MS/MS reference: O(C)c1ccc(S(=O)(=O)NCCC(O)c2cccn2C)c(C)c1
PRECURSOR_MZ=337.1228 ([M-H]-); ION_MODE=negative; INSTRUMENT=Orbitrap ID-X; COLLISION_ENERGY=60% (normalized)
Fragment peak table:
63.9618(12) O2S-,
121.0526(86) C7H7NO-,
122.0610(7) C7H8NO-,
185.0141(77) C7H7NO3S-,
200.0377(100) C8H10NO3S-
